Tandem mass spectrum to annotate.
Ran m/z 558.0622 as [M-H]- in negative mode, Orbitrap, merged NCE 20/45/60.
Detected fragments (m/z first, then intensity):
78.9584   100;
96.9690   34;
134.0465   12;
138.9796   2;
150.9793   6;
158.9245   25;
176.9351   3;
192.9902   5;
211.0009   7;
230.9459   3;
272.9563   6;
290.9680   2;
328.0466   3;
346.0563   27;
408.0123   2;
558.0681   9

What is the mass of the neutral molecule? 559.0717
Which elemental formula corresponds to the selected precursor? C15H22N5O14P2-
Which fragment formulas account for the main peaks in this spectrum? 272.9563 C5H7O9P2-, 230.9459 C3H5O8P2-, 211.0009 C5H8O7P-, 192.9902 C5H6O6P-, 158.9245 HO6P2-, 150.9793 C3H4O5P-, 96.9690 H2O4P-, 78.9584 O3P-
Fragment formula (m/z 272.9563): C5H7O9P2-
Neutral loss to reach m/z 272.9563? C10H15N5O5
Substructure-indicative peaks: 96.9690 = dihydrogen phosphate, 78.9584 = metaphosphate
What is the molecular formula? C15H23N5O14P2
Ring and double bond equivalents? 8
Functional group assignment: aldehyde, alcohol, aniline nitrogen, phosphate, imidazole, pyrimidine
What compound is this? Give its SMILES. Nc1ncnc2c1ncn2C1OC(COP(=O)(O)OP(=O)(O)OCC(O)C(O)C(O)C=O)C(O)C1O
Name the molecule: Adenosine 5'-diphosphoribose
Which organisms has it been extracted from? Phaseolus vulgaris
